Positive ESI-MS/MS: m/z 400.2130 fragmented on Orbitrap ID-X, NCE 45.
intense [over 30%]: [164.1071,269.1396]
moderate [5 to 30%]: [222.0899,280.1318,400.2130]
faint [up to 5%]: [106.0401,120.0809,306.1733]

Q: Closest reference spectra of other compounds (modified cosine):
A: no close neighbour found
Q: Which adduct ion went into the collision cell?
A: [M+H]+
Q: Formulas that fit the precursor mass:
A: C17H35Cl2N3O3 (+0.4 ppm), C24H25N5O (-0.5 ppm), C16H29N7O3S (+1.2 ppm); 28 CHNOPSFCl formulas within 5 ppm
Q: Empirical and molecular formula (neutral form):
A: C24H25N5O
Q: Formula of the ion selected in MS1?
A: C24H26N5O+
Q: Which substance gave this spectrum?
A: N-(3,5-DIMETHYLPHENYL)-2-[4-(MORPHOLIN-4-YL)PHENYL]IMIDAZO[1,2-A]PYRAZIN-3-AMINE
Q: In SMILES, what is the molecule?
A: c1c(C)cc(C)cc1Nc1c(-c2ccc(N3CCOCC3)cc2)nc2cnccn12
